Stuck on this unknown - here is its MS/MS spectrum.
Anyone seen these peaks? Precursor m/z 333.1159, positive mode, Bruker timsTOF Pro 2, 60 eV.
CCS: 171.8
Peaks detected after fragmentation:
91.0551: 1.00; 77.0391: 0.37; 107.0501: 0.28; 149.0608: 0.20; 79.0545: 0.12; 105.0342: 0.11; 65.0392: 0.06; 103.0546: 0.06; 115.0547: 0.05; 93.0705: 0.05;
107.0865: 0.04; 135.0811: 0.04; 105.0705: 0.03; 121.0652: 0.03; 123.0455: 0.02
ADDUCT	[M+H]+
NEUTRAL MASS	332.1082
PRECURSOR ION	C18H21O4S+
FRAGMENTS	107.0501 C7H7O+; 91.0551 C7H7+; 77.0391 C6H5+
FORMULA	C18H20O4S
RDBE	9
SMILES	CCOc1ccccc1CS(=O)Cc1cccc2c1OCCO2
